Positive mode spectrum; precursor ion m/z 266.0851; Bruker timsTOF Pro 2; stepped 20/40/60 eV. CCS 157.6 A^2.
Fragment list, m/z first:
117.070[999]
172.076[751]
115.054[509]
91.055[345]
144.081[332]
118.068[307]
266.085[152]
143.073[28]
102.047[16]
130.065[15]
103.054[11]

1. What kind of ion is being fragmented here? [M+H]+
2. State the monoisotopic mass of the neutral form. 265.0773
3. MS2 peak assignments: 172.076 C11H10NO+, 144.081 C10H10N+, 91.055 C7H7+
4. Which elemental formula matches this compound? C13H15NO3S
5. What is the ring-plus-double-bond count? 7
6. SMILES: C(c1coc(-c2ccc(C)cc2)n1)S(=O)(=O)CC
